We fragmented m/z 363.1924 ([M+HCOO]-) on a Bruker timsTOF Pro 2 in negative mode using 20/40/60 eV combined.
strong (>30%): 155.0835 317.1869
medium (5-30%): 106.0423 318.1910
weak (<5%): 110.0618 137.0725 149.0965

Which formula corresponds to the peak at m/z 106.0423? C7H6O-
What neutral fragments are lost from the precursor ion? CH2O2 (formic acid from the adduct) to 317.1869
Top-ranked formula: C18H26N2O3
Annotated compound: (2S,4S)-4-methyl-6-oxo-N-[2-(3-propoxyphenyl)ethyl]piperidine-2-carboxamide
Predicted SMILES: CCCOc1cccc(CCNC(=O)C2CC(C)CC(=O)N2)c1
